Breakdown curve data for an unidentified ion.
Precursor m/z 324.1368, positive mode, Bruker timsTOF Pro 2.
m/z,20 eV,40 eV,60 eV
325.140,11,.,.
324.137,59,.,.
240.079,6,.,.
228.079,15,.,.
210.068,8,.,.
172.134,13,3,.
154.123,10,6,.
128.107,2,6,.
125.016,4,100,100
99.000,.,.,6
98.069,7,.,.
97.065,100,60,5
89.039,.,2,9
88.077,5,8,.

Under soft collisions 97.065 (C6H9O+) leads; under hard collisions 125.016 (C7H6Cl+) leads.
{"adduct": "[M+H]+", "fragments": "228.079 C11H15ClNO2+; 172.134 C9H18NO2+; 125.016 C7H6Cl+; 97.065 C6H9O+", "formula": "C17H22ClNO3", "smiles": "CC1CN(C(=O)Cc2ccccc2Cl)CC2(CCOC2C)O1"}
